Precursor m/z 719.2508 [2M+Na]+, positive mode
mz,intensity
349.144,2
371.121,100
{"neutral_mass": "348.1310", "formula": "C16H15F3N6", "instrument": "Bruker timsTOF Pro 2", "collision_energy": "20 eV", "ccs": "279.8"}
